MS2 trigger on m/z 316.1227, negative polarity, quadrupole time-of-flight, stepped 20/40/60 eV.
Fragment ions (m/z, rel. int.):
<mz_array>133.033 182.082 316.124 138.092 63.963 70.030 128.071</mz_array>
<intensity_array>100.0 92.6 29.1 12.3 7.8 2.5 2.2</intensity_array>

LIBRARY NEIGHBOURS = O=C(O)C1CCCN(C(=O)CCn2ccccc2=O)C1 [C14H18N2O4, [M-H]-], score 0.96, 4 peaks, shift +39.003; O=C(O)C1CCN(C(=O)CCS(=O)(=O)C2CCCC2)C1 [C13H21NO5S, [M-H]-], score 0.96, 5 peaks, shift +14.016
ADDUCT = [M-H]-
CANDIDATE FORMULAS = C12H17F2N5O3 (+0.1 ppm), C14H23NO5S (+0.9 ppm), C13H21FN3O3P (-1.5 ppm), C9H18F3N5O4 (-3.5 ppm); 42 CHNOPSFCl formulas within 10 ppm
FORMULA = C14H23NO5S
FRAGMENTS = 182.082 C9H12NO3-, 138.092 C8H12NO-, 133.033 C5H9O2S-, 63.963 O2S-
SMILES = CC1(C(=O)O)CCN(C(=O)CCS(=O)(=O)C2CCCC2)C1
